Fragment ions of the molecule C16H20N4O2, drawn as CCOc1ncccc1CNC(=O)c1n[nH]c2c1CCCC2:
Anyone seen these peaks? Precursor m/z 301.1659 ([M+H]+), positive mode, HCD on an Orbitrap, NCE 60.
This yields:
(53.0383 23)
(80.0491 343)
(92.0491 23)
(96.0440 46)
(108.0440 1000)
(110.0597 199)
(136.0754 92)
(149.0708 119)
(167.0814 216)
